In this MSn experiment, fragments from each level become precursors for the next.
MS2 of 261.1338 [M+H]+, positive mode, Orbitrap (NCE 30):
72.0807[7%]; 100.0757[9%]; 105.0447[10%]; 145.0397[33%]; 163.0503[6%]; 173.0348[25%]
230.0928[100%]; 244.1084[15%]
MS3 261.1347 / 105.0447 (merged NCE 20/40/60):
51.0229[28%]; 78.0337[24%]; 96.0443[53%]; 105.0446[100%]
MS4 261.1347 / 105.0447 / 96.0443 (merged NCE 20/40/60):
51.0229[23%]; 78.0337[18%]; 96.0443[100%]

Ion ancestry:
C13H17N4O2+, minus C7H12N2O2 gives C6H5N2+
Question: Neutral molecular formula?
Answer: C13H16N4O2
Question: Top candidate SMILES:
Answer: CNC(C)CNC(=O)c1cc(-c2ccccn2)no1
